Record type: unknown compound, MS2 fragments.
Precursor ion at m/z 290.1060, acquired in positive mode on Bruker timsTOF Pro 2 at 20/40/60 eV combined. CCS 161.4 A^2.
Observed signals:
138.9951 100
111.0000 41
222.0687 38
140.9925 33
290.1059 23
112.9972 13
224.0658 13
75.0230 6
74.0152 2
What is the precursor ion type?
[M+H]+
Formula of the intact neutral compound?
C15H16ClN3O
Structure, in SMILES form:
O=C(c1ccccc1Cl)N1CCCC(n2ccnc2)C1
